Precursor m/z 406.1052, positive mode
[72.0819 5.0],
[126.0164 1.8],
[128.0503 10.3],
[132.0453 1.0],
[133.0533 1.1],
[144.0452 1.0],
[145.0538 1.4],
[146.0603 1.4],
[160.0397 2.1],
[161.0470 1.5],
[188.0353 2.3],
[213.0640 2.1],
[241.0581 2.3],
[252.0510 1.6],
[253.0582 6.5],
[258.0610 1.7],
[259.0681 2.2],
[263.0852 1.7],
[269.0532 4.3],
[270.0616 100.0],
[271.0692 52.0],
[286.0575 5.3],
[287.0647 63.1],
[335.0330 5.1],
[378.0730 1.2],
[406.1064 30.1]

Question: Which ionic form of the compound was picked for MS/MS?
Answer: [M+H]+
Question: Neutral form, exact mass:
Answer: 405.0970
Question: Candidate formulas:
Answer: C16H18F3N3O4S (+2.3 ppm), C13H22ClF6NO2S (+3.8 ppm), C18H19N3O6S (-3.8 ppm), C12H21F2N3O8S (-9.4 ppm); 181 CHNOPSFCl formulas within 10 ppm
Question: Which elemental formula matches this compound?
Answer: C16H18F3N3O4S
Question: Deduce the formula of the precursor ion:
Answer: C16H19F3N3O4S+
Question: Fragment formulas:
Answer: 335.0330 C12H10F3N2O4S+, 271.0692 C12H10F3N2O2+, 269.0532 C12H8F3N2O2+, 253.0582 C12H8F3N2O+, 72.0819 C4H10N+
Question: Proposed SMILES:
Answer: C(=O)(NCC(F)(F)F)c1cc(O)nc2ccc(S(=O)(=O)N(CC)CC)cc12
Question: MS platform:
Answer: Bruker timsTOF Pro 2
Question: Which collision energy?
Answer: 40 eV
Question: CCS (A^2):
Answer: 193.7
